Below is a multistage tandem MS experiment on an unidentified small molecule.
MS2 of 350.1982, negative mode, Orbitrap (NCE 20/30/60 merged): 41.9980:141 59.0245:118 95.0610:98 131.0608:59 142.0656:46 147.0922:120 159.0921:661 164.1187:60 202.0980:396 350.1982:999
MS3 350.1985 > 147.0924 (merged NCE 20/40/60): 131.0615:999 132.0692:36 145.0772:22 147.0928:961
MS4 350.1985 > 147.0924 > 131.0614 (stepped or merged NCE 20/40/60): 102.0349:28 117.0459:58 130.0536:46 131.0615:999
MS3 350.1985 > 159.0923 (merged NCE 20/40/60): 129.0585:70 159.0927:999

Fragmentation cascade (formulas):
C20H24N5O- -(C11H13N3O)-> C9H11N2- -(CH4)-> C8H7N2-
C20H24N5O- -(C10H13N3O)-> C10H11N2-
ADDUCT: [M-H]-
FORMULA: C20H25N5O
NAME: 2-(3,5-dimethyl-1H-pyrazol-4-yl)-N-[2-(1H-indol-3-yl)ethyl]pyrrolidine-1-carboxamide
SMILES: Cc1n[nH]c(C)c1C1CCCN1C(=O)NCCc1c[nH]c2ccccc12
